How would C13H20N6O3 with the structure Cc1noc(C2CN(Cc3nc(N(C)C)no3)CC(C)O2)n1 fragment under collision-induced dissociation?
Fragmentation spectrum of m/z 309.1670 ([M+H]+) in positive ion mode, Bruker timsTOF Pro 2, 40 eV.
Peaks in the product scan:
# m/z (Th), abundance [%], annotation
196.1084, 100, C9H14N3O2+
112.0764, 70, C6H10NO+
111.0560, 12, C5H7N2O+
69.0454, 7, C3H5N2+
84.0815, 5, C5H10N+
83.0247, 5, C3H3N2O+
110.0610, 3, C6H8NO+
CCS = 171.8
